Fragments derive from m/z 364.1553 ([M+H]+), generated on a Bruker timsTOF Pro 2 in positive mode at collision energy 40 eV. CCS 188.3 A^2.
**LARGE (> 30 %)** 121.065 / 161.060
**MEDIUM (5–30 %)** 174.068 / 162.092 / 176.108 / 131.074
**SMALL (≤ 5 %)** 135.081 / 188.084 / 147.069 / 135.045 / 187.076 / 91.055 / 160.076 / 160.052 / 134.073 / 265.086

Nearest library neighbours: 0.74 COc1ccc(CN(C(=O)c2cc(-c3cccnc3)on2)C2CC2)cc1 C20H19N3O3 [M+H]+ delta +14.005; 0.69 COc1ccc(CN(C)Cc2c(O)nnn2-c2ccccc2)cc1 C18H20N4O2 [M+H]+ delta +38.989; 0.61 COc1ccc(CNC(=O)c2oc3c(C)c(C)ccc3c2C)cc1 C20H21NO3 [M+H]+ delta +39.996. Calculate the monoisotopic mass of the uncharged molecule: 363.1471. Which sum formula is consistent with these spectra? C22H21NO4. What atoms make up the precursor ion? C22H22NO4+. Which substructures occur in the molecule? amide; methoxy; benzene ring. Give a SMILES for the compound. COc1ccc(CN(C(=O)c2cc(=O)c3cc(C)ccc3o2)C2CC2)cc1.
